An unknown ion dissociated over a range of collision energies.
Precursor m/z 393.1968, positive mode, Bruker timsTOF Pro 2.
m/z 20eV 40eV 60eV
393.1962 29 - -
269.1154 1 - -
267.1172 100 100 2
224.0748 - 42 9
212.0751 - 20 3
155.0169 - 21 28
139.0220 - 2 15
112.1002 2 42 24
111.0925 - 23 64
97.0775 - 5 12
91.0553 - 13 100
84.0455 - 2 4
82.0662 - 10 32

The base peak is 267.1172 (C13H19N2O2S+) when the collision energy is low and 91.0553 (C7H7+) when it is high.
Q: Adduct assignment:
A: [M+H]+
Q: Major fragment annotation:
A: 267.1172 C13H19N2O2S+; 224.0748 C11H14NO2S+; 212.0751 C10H14NO2S+; 155.0169 C7H7O2S+; 139.0220 C7H7OS+; 112.1002 C6H12N2+; 111.0925 C6H11N2+; 97.0775 C5H9N2+
Q: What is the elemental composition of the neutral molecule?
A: C19H28N4O3S
Q: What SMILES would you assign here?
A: C(c1noc(C(C)(C)C)n1)N1CCCN(S(=O)(=O)c2ccc(C)cc2)CC1
